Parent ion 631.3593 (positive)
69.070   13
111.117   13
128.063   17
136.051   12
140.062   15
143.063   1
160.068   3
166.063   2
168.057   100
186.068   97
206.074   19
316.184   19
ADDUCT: [2M+H]+
FORMULA: C15H23F2N3O2
GROUPS: amide, pyrazole
SMILES: CCC1CCCCC1OCC(=O)Nc1c(C(F)F)n[nH]c1C
INSTRUMENT: Bruker timsTOF Pro 2
COLLISION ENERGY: 60 eV
CCS: 254.8
